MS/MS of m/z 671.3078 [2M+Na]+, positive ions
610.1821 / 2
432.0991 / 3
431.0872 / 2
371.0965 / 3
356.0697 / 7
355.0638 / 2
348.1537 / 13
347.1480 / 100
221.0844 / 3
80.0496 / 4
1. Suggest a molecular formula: C18H20N4O2
2. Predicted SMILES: N(Cc1cccnc1)c1ccccc1C(=O)NC1CCN(C)C1=O
3. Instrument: Bruker timsTOF Pro 2
4. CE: 20 eV
5. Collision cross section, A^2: 239.3
